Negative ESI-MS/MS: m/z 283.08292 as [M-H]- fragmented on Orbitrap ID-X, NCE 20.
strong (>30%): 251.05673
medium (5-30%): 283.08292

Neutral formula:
C14H12N4O3
Any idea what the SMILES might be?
COC(=O)c1[nH]ncc1NC(=O)c1ccc2cc[nH]c2c1
